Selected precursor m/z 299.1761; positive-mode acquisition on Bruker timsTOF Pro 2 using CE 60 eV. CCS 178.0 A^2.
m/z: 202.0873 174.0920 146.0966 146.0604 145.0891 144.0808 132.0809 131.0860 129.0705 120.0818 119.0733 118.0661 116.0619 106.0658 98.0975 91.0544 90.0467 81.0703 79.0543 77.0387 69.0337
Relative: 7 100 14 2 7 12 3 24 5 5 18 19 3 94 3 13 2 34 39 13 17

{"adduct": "[M+H-H2O]+", "neutral_mass": "316.1787", "formula": "C18H24N2O3", "smiles": "O=C(Cc1ccc(N2CCCC2=O)cc1)NC1CCC(O)CC1", "name": "N-(4-hydroxycyclohexyl)-2-[4-(2-oxopyrrolidin-1-yl)phenyl]acetamide"}
